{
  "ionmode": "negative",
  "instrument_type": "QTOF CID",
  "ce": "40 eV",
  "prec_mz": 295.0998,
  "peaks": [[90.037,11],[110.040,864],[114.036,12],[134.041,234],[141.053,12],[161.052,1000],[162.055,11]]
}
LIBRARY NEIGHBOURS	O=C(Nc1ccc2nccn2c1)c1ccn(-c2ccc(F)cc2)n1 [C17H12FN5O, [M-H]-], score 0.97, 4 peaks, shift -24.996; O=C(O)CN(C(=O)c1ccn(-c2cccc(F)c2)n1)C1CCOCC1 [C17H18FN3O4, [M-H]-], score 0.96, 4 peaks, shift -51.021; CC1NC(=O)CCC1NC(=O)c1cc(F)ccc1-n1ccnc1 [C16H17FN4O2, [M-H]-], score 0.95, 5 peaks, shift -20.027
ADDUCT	[M-H]-
NEUTRAL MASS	296.1073
CANDIDATE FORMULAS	C16H13FN4O (-0.9 ppm), C8H17FN6O3S (+1.3 ppm), C19H12N4 (+3.0 ppm); 36 CHNOPSFCl formulas within 10 ppm
FORMULA	C16H13FN4O
PRECURSOR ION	C16H12FN4O-
FRAGMENTS	161.052 C9H6FN2-
SMILES	Cc1cncc(NC(=O)c2ccn(-c3ccc(F)cc3)n2)c1
